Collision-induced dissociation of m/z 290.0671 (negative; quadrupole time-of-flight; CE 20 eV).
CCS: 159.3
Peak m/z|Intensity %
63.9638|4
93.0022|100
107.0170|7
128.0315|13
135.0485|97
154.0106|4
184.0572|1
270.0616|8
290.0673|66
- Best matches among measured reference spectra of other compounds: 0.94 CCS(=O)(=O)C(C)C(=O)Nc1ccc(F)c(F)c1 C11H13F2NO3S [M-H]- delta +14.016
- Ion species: [M-H]-
- Predicted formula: C12H15F2NO3S
- Which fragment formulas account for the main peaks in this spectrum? 270.0616 C12H13FNO3S-; 154.0106 C7H2F2NO-; 135.0485 C5H11O2S-; 128.0315 C6H4F2N-; 107.0170 C3H7O2S-; 93.0022 C2H5O2S-; 63.9638 O2S-
- Functional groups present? amide, sulfone, benzene ring, aryl fluoride
- Inferred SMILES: c1(F)ccc(F)cc1NC(=O)C(C)S(=O)(=O)C(C)C
